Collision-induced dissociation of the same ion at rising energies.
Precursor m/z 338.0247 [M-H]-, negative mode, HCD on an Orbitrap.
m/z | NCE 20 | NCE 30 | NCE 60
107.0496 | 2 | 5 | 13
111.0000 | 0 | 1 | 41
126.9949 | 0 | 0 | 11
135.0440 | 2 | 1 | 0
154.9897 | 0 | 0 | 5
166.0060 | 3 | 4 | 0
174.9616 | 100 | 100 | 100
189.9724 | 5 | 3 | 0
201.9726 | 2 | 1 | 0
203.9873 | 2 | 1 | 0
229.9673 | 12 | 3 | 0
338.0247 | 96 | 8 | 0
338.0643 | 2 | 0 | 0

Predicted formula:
C15H14ClNO4S
Which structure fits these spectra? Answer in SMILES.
O=C(CNS(=O)(=O)c1ccc(Cl)cc1)OCc1ccccc1
